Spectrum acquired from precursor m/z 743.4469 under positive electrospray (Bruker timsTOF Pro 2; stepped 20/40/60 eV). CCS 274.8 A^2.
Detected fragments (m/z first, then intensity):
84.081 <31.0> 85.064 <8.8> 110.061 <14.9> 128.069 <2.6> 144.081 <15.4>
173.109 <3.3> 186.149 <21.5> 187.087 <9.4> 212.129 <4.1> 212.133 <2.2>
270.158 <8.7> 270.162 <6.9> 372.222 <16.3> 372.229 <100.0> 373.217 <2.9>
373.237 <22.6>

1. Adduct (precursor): [2M+H]+
2. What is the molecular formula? C21H29N3O3
3. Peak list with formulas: 372.229 C21H30N3O3+; 186.149 C10H20NO2+; 84.081 C5H10N+
4. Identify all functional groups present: urea; benzene ring; indole; piperidine
5. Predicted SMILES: O=C(NCCc1c[nH]c2ccccc12)N1CCC(OCC2CCCO2)CC1
